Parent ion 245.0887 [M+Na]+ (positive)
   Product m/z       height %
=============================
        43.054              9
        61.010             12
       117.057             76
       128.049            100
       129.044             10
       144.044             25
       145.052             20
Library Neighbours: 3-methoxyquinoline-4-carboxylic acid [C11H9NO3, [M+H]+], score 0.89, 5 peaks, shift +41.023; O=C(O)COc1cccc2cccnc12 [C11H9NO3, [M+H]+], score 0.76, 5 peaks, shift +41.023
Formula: C11H14N2O3
Fragments: 145.052 C9H7NO+, 144.044 C9H6NO+, 129.044 C8H5N2+
Smiles: O=c1cc2c(nn1CC(=O)O)CCCCC2
Instrument: Orbitrap ID-X
Collision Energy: NCE 60
